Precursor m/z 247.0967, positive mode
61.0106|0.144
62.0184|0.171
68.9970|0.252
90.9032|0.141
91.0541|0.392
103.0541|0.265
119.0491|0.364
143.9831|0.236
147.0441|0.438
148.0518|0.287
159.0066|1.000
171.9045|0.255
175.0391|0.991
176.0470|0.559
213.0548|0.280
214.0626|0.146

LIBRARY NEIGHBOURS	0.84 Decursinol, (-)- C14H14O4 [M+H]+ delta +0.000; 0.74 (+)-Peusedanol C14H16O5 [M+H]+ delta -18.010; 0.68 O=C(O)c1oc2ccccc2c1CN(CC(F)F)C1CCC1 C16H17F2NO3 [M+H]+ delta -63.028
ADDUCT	[M+H]+
NEUTRAL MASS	246.0892
CANDIDATE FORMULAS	C14H14O4 (+0.9 ppm), C12H16F2OS (+1.8 ppm), C9H17F3O2S (-2.9 ppm), C7H11F5N4 (-3.9 ppm); 9 CHNOPSFCl formulas within 5 ppm
FORMULA	C14H14O4
PRECURSOR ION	C14H15O4+
FRAGMENTS	213.0548 C13H9O3+; 176.0470 C10H8O3+; 175.0391 C10H7O3+; 148.0518 C9H8O2+; 147.0441 C9H7O2+; 119.0491 C8H7O+; 103.0541 C8H7+; 91.0541 C7H7+
CLASS	Phenylpropanoids and polyketides > Coumarins and derivatives > Furanocoumarins
NAME	Marmesin
SMILES	CC(C)(O)C1Cc2cc3ccc(=O)oc3cc2O1
REPORTED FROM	Angelica gigas, Angelica decursiva and others
INSTRUMENT	Orbitrap ID-X
COLLISION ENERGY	NCE 60%
